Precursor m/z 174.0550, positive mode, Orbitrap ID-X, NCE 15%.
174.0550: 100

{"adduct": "[M+H]+", "formula": "C10H7NO2"}
